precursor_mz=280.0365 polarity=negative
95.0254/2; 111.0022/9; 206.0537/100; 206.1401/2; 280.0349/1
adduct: [M-H]-
formula: C12H9F2N3OS
fragments: 111.0022 C4H3N2S-
rdbe: 9
smiles: n1cccnc1SCC(=O)Nc1ccc(F)c(F)c1
instrument: Bruker timsTOF Pro 2
collision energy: 20 eV
ccs: 161.5
